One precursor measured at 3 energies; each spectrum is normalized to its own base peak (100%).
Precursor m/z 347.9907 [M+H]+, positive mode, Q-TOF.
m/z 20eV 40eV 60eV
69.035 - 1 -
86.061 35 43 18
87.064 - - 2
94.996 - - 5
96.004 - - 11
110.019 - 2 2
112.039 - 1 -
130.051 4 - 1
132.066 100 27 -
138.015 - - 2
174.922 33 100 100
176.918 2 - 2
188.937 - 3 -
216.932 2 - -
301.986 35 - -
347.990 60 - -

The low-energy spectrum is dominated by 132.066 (C5H10NO3+), the high-energy spectrum by 174.922 (C5H4BrS+).
- MS2 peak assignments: 301.986 C11H13BrNO2S+; 174.922 C5H4BrS+; 132.066 C5H10NO3+; 96.004 C5H4S+; 86.061 C4H8NO+
- Chemical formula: C12H14BrNO4S
- Suggested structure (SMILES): O=C(O)C1CN(C(=O)CCc2cc(Br)cs2)CCO1
